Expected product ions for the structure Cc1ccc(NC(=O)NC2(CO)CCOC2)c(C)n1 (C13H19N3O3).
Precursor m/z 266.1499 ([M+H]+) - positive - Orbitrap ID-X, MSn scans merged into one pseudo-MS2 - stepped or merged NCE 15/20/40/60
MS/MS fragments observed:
53.0386[13%]
78.0338[3%]
80.0496[6%]
93.0573[6%]
94.0652[5%]
96.0444[2%]
96.0811[4%]
105.0448[3%]
121.0762[25%]
123.0921[15%]
149.0712[100%]
266.1503[60%]
